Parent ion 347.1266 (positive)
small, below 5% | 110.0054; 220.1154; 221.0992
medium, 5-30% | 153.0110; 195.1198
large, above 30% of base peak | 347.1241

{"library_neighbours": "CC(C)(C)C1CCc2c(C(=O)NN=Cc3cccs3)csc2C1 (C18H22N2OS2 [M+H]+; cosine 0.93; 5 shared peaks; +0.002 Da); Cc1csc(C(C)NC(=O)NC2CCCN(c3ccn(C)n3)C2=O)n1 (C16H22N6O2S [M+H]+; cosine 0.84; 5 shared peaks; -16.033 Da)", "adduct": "[M+H]+", "candidate_formulas": "C17H19ClN4O2 (-1.0 ppm), C14H19F5O4 (-3.0 ppm), C15H23O7P (+3.4 ppm), C14H19FN2O7 (+4.9 ppm); 44 CHNOPSFCl formulas within 5 ppm", "formula": "C17H19ClN4O2", "smiles": "O=C(COc1ccc(Cl)cc1)Nc1cc(N2CCCCC2)ncn1", "instrument": "Orbitrap ID-X", "collision_energy": "NCE 20"}
